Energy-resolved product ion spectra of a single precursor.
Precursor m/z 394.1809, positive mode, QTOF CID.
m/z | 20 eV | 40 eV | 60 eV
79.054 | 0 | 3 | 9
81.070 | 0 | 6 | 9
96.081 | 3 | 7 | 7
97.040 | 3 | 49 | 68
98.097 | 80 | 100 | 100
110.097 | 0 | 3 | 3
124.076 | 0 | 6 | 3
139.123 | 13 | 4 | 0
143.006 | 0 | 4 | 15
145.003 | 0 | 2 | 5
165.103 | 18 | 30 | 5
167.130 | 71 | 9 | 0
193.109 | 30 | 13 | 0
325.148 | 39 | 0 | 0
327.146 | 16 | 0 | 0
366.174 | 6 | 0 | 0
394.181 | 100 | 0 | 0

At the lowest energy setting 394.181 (C19H26ClFN5O+) is the base peak; at the highest, 98.097 (C6H12N+) is.
ADDUCT: [M+H]+
FRAGMENTS: 325.148 C17H23ClFN2O+; 193.109 C9H13N4O+; 167.130 C8H15N4+; 139.123 C8H15N2+; 98.097 C6H12N+; 97.040 C4H5N2O+
FORMULA: C19H25ClFN5O
SMILES: CC(C)(CNC(=O)N1CCC(Cn2ccnn2)CC1)c1ccc(F)cc1Cl
